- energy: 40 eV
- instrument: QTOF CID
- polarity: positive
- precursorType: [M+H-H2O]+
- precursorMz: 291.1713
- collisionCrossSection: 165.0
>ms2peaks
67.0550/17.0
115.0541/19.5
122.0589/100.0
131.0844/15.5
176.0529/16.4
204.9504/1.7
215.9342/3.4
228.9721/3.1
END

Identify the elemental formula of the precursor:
C16H23N2O3+
Formula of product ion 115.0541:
C9H7+
The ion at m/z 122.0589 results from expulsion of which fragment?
C9H15NO2
Provide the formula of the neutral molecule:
C16H24N2O4
Which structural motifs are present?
carboxylic acid, amide, methoxy
Annotated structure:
COC1CCCC(C(NC(=O)c2ccc(C)n2C)C(=O)O)C1
Which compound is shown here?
2-[(1,5-dimethyl-1H-pyrrol-2-yl)formamido]-2-(3-methoxycyclohexyl)acetic acid
